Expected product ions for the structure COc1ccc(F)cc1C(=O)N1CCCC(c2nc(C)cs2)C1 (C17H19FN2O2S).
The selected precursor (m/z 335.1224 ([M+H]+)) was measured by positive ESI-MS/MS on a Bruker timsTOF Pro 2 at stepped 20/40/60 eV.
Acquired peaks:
75.0231;24 (C6H3+)
77.0388;31 (C6H5+)
95.0294;202 (C6H4F+)
97.0449;55 (C6H6F+)
110.0166;174 (C6H3FO+)
138.0117;65 (C7H3FO2+)
153.0353;999 (C8H6FO2+)
166.0691;82
335.1228;498 (C17H20FN2O2S+)
